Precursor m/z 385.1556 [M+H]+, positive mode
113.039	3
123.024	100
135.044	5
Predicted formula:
C21H21FN2O4
Elucidated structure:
O=C(Cc1cccc(C(=O)O)c1)NC1CCN(C(=O)c2ccccc2F)CC1
MS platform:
Orbitrap ID-X
CE:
60% (normalized)
